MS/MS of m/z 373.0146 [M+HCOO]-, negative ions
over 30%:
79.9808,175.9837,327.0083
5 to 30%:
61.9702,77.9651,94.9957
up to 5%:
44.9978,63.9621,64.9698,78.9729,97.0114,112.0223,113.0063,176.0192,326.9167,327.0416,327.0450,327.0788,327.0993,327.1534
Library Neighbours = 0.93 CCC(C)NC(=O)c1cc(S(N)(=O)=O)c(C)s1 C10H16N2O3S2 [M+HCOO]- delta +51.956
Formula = C10H11F3N2O3S2
Fragments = 327.0083 C10H10F3N2O3S2-, 94.9957 C5H3S-, 79.9808 H2NO2S-, 78.9729 HNO2S-, 77.9651 NO2S-, 63.9621 O2S-, 61.9702 NOS-
Neutral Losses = CH2O2 (formic acid from the adduct) to 327.0083
Smiles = NS(=O)(=O)c1ccc(CC(=O)NC2(C(F)(F)F)CC2)s1
Instrument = Orbitrap ID-X
Collision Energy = NCE 15/20/60 merged
